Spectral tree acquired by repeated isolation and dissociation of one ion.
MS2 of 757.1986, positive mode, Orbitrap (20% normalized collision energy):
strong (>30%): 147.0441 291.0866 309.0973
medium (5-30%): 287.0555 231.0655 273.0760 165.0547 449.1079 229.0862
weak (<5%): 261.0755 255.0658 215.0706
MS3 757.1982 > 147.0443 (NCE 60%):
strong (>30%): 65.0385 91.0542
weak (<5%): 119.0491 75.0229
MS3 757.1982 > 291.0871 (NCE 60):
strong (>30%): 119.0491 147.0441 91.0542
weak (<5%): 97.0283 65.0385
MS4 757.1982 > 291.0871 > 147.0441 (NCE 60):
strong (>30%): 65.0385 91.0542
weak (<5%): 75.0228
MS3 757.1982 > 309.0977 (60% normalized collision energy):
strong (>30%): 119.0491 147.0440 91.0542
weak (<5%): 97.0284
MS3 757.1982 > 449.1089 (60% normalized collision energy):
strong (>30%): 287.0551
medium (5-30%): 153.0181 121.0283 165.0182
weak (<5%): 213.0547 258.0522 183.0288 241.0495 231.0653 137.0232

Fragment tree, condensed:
C36H37O18+ -(C27H30O16)-> C9H7O2+
C36H37O18+ -(C21H22O12)-> C15H15O6+ -(C6H8O4)-> C9H7O2+
C36H37O18+ -(C21H20O11)-> C15H17O7+
C36H37O18+ -(C15H16O7)-> C21H21O11+
1. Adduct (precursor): [M+H]+
2. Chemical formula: C36H36O18
3. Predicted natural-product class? Shikimates and Phenylpropanoids > Flavonoids
4. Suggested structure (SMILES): O=C(C=Cc1ccc(O)cc1)OC1C(Oc2c(-c3ccc(O)cc3)oc3cc(OC4OC(CO)C(O)C(O)C4O)cc(O)c3c2=O)OC(CO)C(O)C1O
